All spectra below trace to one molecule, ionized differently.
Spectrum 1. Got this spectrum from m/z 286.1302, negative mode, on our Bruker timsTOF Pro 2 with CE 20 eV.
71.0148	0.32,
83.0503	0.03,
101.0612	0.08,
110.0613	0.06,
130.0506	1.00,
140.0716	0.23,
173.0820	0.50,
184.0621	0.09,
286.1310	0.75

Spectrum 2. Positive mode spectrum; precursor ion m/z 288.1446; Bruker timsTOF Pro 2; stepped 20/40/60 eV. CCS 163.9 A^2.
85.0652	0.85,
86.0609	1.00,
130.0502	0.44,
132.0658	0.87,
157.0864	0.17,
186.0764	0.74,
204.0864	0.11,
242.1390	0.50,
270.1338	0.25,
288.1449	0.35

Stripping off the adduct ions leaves 287.1375 from 286.1302 as [M-H]-; 287.1373 from 288.1446 as [M+H]+.
Formula	C13H21NO6
Fragments	from the [M-H]- precursor, 184.0621 C8H10NO4-; 173.0820 C8H13O4-; 140.0716 C7H10NO2-; 130.0506 C5H8NO3-; 71.0148 C3H3O2-
Smiles	O=C(O)C1COCCN1C(=O)CCOCC1CCCO1
Name	4-{3-[(oxolan-2-yl)methoxy]propanoyl}morpholine-3-carboxylic acid
